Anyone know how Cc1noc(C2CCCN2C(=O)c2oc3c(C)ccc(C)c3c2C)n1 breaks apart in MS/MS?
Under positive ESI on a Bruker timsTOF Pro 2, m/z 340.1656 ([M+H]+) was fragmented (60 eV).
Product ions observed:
strong (>30%): 91.055 115.055 116.063 131.086 187.076
medium (5-30%): 128.063 129.071 159.082
